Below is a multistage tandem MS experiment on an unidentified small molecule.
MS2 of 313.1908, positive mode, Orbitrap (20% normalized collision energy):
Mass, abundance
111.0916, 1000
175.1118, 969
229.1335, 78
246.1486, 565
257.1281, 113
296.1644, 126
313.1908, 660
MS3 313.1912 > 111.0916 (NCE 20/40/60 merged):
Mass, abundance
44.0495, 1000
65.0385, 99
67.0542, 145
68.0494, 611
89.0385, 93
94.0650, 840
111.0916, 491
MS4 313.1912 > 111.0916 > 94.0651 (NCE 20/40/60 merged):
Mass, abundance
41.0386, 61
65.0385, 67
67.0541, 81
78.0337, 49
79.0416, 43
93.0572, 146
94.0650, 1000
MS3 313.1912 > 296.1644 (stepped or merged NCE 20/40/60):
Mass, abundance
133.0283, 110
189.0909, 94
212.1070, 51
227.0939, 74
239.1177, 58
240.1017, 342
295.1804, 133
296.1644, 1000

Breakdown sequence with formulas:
C19H25N2O2+ -(C13H14O2)-> C6H11N2+ -(H3N)-> C6H8N+
C19H25N2O2+ -(H3N)-> C19H22NO2+
adduct: [M+H]+
formula: C19H24N2O2
name: 2-(2,2-dimethyl-3,4-dihydro-2H-chromen-6-yl)-N-[2-(1H-pyrrol-1-yl)ethyl]acetamide
smiles: CC1(C)CCc2cc(CC(=O)NCCn3cccc3)ccc2O1
